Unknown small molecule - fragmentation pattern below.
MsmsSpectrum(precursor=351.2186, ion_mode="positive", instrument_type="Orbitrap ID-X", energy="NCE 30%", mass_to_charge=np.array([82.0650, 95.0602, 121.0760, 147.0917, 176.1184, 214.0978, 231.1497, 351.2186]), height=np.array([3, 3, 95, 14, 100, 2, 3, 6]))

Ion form [M+H]+; neutral M computed as 351.2186 - 1.0073 = 350.2113.
14 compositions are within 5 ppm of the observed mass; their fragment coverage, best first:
C21H26N4O +1.9 ppm, 100%
C18H27FN4O2 -1.4 ppm, 99%
C19H31N2O2P -2.8 ppm, 54%
Most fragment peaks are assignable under C21H26N4O, so it is kept (+1.9 ppm, RDBE 11).
Going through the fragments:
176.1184 C10H14N3+, loss of C11H13NO
147.0917 C9H11N2+, loss of C12H16N2O
121.0760 C7H9N2+, loss of C14H18N2O
Cleaved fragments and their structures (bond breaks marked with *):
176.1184 *CN1CCN(c2ccccn2)CC1
147.0917 *CCN(CC*)c1ccccn1
The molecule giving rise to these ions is C1C(Cc2ccccc2)CN1C(=O)CN1CCN(c2ccccn2)CC1 (C21H26N4O).
